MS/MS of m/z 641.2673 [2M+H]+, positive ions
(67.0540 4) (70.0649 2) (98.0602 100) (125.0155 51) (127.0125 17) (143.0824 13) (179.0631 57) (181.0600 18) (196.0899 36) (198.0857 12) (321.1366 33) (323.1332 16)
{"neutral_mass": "320.1292", "formula": "C17H21ClN2O2", "diagnostic_ions": "125.0155 = chlorobenzyl", "smiles": "O=C1CCCC(C(=O)NCC2(c3ccc(Cl)cc3)CCC2)N1", "instrument": "Bruker timsTOF Pro 2", "collision_energy": "60 eV", "ccs": "244.2"}
